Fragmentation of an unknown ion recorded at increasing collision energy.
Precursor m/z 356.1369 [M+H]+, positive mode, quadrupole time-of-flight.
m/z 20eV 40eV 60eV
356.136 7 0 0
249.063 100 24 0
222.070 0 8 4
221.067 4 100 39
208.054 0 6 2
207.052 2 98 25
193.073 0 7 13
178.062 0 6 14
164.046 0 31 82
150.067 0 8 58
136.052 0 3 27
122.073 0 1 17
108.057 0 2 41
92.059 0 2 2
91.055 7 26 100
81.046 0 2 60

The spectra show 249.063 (C10H9N4O4+) as the strongest signal at low energy, with 91.055 (C7H7+) taking its place at high energy.
FRAGMENTS: 249.063 C10H9N4O4+, 221.067 C9H9N4O3+, 207.052 C8H7N4O3+, 193.073 C8H9N4O2+, 91.055 C7H7+
FORMULA: C17H17N5O4
SMILES: Cn1c(=O)[nH]c(=O)c2nc(CCC(=O)NCc3ccccc3)c(O)nc21
